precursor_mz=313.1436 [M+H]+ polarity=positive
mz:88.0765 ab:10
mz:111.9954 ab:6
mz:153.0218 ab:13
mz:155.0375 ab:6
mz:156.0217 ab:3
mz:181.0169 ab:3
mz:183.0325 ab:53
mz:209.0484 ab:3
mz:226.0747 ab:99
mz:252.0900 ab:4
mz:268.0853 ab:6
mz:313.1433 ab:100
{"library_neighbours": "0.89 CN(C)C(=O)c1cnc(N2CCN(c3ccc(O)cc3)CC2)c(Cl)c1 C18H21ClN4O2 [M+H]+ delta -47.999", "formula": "C14H21ClN4O2", "fragments": "226.0747 C10H13ClN3O+; 183.0325 C8H8ClN2O+; 153.0218 C7H6ClN2+", "groups": "amide, alcohol, tertiary amine, pyridine, piperazine, aryl chloride", "smiles": "CN(C)C(=O)c1cnc(N2CCN(CCO)CC2)c(Cl)c1", "instrument": "Bruker timsTOF Pro 2", "collision_energy": "20/40/60 eV combined"}
